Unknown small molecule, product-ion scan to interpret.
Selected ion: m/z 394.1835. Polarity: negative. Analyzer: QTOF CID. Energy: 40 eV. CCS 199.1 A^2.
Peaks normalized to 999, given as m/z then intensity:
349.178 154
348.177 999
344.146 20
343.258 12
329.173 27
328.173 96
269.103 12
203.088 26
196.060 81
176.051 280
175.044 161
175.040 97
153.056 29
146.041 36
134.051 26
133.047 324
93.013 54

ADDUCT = [M+HCOO]-
NEUTRAL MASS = 349.1853
PRECURSOR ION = C21H26F2NO4-
FRAGMENTS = 348.177 C20H24F2NO2-; 176.051 C10H7FNO-; 175.044 C10H6FNO-; 146.041 C9H5FN-; 93.013 C6H2F-
NEUTRAL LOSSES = CH2O2 (formic acid from the adduct) to 348.177
FORMULA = C20H25F2NO2
RDBE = 8
GROUPS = amide; benzene ring; aryl fluoride
SMILES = O=C(NC1CCOC2(CCCCC2)C1)C1CC1c1ccc(F)cc1F
NAME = 2-(2,4-difluorophenyl)-N-{1-oxaspiro[5.5]undecan-4-yl}cyclopropane-1-carboxamide
